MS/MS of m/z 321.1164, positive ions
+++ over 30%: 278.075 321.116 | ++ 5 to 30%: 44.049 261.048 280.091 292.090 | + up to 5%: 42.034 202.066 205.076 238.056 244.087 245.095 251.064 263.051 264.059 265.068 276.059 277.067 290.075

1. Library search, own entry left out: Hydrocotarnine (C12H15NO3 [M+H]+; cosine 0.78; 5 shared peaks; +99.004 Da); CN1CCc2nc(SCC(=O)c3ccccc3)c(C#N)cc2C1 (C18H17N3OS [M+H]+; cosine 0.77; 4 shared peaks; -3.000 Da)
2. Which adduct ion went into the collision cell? [M+H]+
3. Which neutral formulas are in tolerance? C18H16N4S (-1.4 ppm), C12H15F3N4O3 (-1.6 ppm), C9H22ClFN4O3S (+1.9 ppm), C11H19F3O7 (+2.6 ppm), C12H18ClF5N2 (+3.9 ppm); 27 CHNOPSFCl formulas within 5 ppm
4. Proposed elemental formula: C18H16N4S
5. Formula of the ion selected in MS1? C18H17N4S+
6. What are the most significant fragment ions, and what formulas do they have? 292.090 C17H14N3S+, 280.091 C16H14N3S+, 278.075 C16H12N3S+, 277.067 C16H11N3S+, 263.051 C15H9N3S+, 261.048 C16H9N2S+, 44.049 C2H6N+
7. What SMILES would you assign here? CN1CCc2nc3sc(C#N)c(N)c3c(-c3ccccc3)c2C1
8. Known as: 3-amino-6-methyl-4-phenyl-5,6,7,8-tetrahydrothieno[2,3-b][1,6]naphthyridine-2-carbonitrile
9. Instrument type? Orbitrap ID-X
10. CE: stepped or merged NCE 20/45/60
